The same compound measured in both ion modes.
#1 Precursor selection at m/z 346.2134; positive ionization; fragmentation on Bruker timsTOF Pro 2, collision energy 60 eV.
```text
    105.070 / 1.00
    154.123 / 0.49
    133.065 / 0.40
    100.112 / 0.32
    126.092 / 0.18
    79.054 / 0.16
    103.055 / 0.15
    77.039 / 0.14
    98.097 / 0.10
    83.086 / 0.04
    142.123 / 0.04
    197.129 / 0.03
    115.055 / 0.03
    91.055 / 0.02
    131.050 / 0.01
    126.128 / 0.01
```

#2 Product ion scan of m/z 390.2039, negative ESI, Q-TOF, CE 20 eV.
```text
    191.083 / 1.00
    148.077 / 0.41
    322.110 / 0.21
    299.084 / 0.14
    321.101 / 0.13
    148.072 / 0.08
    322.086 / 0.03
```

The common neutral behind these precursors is 345.2061 from 346.2134 as [M+H]+, 345.2057 from 390.2039 as [M+HCOO]-.
formula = C19H27N3O3
fragments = from the [M+H]+ precursor, 154.123 C9H16NO+, 133.065 C9H9O+, 126.092 C7H12NO+, 105.070 C8H9+, 100.112 C6H14N+
smiles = O=C(NCCC(=O)N1CCCCCC1)NC1CCOc2ccccc21
